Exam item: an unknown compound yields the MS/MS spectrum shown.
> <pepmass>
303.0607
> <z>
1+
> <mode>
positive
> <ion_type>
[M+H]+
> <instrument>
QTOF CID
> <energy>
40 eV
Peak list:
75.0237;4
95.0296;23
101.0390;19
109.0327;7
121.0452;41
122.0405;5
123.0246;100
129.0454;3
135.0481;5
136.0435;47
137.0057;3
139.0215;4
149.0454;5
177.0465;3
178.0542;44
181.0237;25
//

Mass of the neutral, [M+H]+ basis: 303.0607 - 1.0073 = 302.0534 Da
Formula: C15H11FN2O2S, +3.0 ppm, RDBE 11 (one of 66 candidates at 10 ppm).
Fragment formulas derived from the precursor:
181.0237 C8H6FN2S+, loss of C7H6O2
178.0542 C9H7FN2O+, loss of C6H5OS
177.0465 C9H6FN2O+, loss of C6H6OS
139.0215 C7H7OS+, loss of C8H5FN2O
95.0296 C6H4F+, loss of C9H8N2O2S
Which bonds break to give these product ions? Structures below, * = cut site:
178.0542 *Cc1nnc(-c2cccc(F)c2)o1
177.0465 *Cc1nnc(-c2cccc(F)c2)o1
139.0215 *CSc1ccccc1O
95.0296 *c1cccc(F)c1
ID: Oc1ccccc1SCc1nnc(-c2cccc(F)c2)o1  FORMULA: C15H11FN2O2S
